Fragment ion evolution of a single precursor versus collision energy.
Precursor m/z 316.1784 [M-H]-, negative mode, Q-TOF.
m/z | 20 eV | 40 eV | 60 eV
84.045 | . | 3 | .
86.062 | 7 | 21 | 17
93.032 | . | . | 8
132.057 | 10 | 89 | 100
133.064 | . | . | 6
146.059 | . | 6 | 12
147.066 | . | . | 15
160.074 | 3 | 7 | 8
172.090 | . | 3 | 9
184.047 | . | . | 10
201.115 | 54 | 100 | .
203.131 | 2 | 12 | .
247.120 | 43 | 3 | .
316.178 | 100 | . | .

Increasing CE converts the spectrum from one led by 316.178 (C16H22N5O2-) to one led by 132.057 (C7H6N3-).
Which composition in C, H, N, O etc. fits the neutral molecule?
C16H23N5O2
Structure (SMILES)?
CC(C)C(Nc1ccnc2c1cnn2C)C(=O)N1CCOCC1
